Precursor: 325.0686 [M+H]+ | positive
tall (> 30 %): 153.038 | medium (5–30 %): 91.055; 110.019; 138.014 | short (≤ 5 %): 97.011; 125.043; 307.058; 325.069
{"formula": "C14H16N2O3S2", "precursor_ion": "C14H17N2O3S2+", "groups": "carboxylic acid, amide, thiophene, thiazole", "smiles": "CCc1sc(C(=O)NCc2nc(C(=O)O)c(C)s2)cc1C", "instrument": "Bruker timsTOF Pro 2", "collision_energy": "stepped 20/40/60 eV"}
